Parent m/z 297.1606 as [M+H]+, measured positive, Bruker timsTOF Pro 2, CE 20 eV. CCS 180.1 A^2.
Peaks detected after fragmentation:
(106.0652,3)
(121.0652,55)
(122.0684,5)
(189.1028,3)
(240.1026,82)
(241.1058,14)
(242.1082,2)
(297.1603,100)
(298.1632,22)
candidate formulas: C11H20N8S (+0.5 ppm), C9H22FN6O2P (+2.5 ppm), C18H20N2O2 (+2.9 ppm), C15H24ClF3 (+4.9 ppm), C11H25FN4S2 (+9.6 ppm); 23 CHNOPSFCl formulas within 10 ppm
formula: C18H20N2O2
fragments: 240.1026 C15H14NO2+, 121.0652 C8H9O+
diagnostic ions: 121.0652 = methoxybenzyl
smiles: c1cc(OC)ccc1CNc1ccc(C(=O)NCC=C)cc1
name: 4-{[(4-methoxyphenyl)methyl]amino}-N-(prop-2-en-1-yl)benzamide
